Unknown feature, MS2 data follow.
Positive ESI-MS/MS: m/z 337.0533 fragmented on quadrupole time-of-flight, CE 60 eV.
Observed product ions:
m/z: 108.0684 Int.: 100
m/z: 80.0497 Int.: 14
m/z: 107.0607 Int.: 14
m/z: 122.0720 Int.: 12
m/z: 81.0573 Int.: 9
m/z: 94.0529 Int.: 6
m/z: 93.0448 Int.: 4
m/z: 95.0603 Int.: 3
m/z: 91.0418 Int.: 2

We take [M+H]+, so the intact neutral weighs 337.0533 - 1.0073 = 336.0460 Da.
Formula: C14H13ClN4O2S, +3.7 ppm, RDBE 10 (one of 119 candidates at 10 ppm).
Peak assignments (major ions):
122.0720 C6H8N3+, loss of C8H6ClNO2S
108.0684 C6H8N2+, loss of C8H6ClN2O2S
107.0607 C6H7N2+, loss of C8H7ClN2O2S
94.0529 C5H6N2+, loss of C9H8ClN2O2S
93.0448 C5H5N2+, loss of C9H9ClN2O2S
80.0497 C5H6N+, loss of C9H8ClN3O2S
Note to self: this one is N#Cc1ccc(S(=O)(=O)Nc2cccnc2N(C)C)c(Cl)c1, C14H13ClN4O2S.
